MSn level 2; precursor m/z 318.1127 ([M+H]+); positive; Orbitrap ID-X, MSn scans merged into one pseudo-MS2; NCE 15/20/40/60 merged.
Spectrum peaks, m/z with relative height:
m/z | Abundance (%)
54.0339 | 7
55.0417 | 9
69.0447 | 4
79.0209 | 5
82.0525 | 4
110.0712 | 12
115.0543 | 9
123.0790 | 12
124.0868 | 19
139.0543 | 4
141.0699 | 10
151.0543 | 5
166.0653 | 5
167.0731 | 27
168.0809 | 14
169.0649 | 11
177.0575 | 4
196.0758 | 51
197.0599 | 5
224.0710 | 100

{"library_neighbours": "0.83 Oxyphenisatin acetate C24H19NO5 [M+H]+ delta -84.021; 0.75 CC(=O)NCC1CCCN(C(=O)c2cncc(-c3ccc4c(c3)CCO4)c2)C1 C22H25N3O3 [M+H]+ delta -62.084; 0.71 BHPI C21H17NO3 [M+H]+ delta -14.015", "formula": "C20H15NO3", "smiles": "O=C1Nc2ccccc2C1(c1ccc(O)cc1)c1ccc(O)cc1", "name": "Oxyphenisatin"}
